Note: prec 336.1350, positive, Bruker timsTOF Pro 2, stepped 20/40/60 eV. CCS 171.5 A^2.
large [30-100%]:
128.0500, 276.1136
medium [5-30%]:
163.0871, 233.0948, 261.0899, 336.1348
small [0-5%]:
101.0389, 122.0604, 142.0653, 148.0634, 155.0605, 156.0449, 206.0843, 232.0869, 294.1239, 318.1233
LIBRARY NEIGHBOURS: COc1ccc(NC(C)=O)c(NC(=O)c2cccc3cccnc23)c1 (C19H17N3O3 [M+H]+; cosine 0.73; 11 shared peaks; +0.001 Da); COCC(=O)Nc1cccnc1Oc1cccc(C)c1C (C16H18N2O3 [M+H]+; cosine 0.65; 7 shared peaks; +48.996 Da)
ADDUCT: [M+H]+
FORMULA: C19H17N3O3
SMILES: c1(C(=O)Nc2cc(OC)ccc2NC(C)=O)nccc2ccccc12
NAME: N-(2-acetamido-5-methoxyphenyl)isoquinoline-1-carboxamide
